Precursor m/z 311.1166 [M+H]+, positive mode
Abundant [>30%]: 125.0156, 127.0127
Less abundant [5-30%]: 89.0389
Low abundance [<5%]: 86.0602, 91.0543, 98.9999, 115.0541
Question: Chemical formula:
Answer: C15H19ClN2O3
Question: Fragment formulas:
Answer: 125.0156 C7H6Cl+; 115.0541 C9H7+; 86.0602 C4H8NO+
Question: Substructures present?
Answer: amide, benzene ring, morpholine, aryl chloride
Question: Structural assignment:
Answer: CC(C)(C(=O)N1CCOC(C(N)=O)C1)c1ccccc1Cl
Question: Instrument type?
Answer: Bruker timsTOF Pro 2
Question: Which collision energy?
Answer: 60 eV
Question: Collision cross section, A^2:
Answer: 162.9
